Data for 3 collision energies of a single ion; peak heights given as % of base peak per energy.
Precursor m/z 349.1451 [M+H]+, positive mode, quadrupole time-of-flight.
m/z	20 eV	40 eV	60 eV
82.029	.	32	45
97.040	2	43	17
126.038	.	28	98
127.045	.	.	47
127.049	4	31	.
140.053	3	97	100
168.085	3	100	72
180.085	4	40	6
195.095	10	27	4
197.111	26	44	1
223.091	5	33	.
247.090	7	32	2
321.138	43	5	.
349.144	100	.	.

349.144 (C15H21N6O2S+) dominates at low energy and 140.053 (C7H10NS+) at high energy.
1. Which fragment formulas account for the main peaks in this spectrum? 223.091 C11H15N2OS+, 197.111 C10H17N2S+, 195.095 C10H15N2S+, 180.085 C10H14NS+, 168.085 C9H14NS+, 140.053 C7H10NS+, 127.045 C6H9NS+, 126.038 C6H8NS+
2. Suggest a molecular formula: C15H20N6O2S
3. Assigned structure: Cc1nc(C2CCCN(C(=O)c3cn(CC(N)=O)nn3)C2)sc1C
